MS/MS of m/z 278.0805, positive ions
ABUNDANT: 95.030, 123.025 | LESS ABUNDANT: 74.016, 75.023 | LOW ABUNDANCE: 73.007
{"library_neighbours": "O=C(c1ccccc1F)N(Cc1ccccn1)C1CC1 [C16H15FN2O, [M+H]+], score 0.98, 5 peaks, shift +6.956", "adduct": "[M+H]+", "neutral_mass": "277.0726", "candidate_formulas": "C12H12ClN5O (+0.7 ppm), C12H11F4NO2 (+2.3 ppm), C17H11NO3 (-2.4 ppm), C11H16ClNO5 (+5.5 ppm); 37 CHNOPSFCl formulas within 10 ppm", "formula": "C12H11F4NO2", "fragments": "95.030 C3H5F2O+; 75.023 C6H3+; 74.016 C6H2+", "smiles": "O=C(c1ccccc1F)N1CCC(O)(C(F)(F)F)C1", "instrument": "Bruker timsTOF Pro 2", "collision_energy": "60 eV", "ccs": "151.9"}
